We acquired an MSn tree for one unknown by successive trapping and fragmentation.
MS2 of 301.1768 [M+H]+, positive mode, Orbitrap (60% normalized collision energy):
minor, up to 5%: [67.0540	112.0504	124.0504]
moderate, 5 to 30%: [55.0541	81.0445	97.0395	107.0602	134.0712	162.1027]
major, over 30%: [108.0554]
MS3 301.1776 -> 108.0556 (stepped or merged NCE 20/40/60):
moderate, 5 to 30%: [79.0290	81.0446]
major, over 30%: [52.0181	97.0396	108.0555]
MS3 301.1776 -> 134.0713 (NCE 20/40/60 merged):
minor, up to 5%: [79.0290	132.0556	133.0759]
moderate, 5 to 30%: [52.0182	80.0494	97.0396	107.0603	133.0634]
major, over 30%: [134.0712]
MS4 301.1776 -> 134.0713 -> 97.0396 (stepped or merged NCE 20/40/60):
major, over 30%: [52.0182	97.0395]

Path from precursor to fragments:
C15H21N6O+ -(C10H15N3O)-> C5H6N3+
C15H21N6O+ -(C8H13N3O)-> C7H8N3+
1. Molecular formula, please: C15H20N6O
2. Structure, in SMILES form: CCOc1cc(NC2CCN(c3cnccn3)CC2)ncn1
